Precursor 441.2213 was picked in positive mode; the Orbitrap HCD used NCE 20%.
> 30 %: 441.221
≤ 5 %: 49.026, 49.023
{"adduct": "[M+H]+", "formula": "C23H26F2N6O"}
